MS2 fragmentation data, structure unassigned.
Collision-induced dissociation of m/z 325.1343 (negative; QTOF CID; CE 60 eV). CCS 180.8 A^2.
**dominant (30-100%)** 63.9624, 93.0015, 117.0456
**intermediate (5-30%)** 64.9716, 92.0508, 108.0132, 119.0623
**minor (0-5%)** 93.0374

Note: [M-H]- assumed; M = 325.1343 + 1.0073 = 326.1416 Da.
Of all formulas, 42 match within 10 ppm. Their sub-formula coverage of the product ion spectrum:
C14H22N4O3S +1.0 ppm, 100%
C19H19FN2O2 -4.5 ppm, 74%
C12H19FN8S -6.6 ppm, 74%
m/z 63.9624 is explained by C14H22N4O3S as O2S-; no subformula of C19H19FN2O2 matches it.
The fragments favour C14H22N4O3S (+1.0 ppm; RDBE 6).
Diagnostic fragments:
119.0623 C7H7N2-, loss of C7H14N2O3S
117.0456 C7H5N2-, loss of C7H16N2O3S
108.0132 C2H6NO2S-, loss of C12H15N3O
93.0015 C2H5O2S-, loss of C12H16N4O
92.0508 C6H6N-, loss of C8H15N3O3S
64.9716 HO2S-, loss of C14H20N4O
63.9624 O2S-, loss of C14H21N4O
Structure: CCS(=O)(=O)NCC(=O)N1CCN(Cc2cccnc2)CC1 (C14H22N4O3S).
